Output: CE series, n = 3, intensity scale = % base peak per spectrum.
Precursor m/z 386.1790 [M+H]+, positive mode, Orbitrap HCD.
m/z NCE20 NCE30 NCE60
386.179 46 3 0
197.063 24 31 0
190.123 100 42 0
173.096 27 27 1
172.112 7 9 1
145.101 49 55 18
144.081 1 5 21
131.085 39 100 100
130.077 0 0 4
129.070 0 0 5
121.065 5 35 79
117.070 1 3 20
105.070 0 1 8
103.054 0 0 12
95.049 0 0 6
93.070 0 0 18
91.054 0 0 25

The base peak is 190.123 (C12H16NO+) when the collision energy is low and 131.085 (C10H11+) when it is high.
FRAGMENTS	197.063 C10H13O2S+; 190.123 C12H16NO+; 173.096 C12H13O+; 145.101 C11H13+; 144.081 C10H10N+; 131.085 C10H11+; 117.070 C9H9+; 103.054 C8H7+
FORMULA	C22H27NO3S
SMILES	CCS(=O)(=O)c1ccc(C(C)NC(=O)C2(c3cccc(C)c3)CCC2)cc1
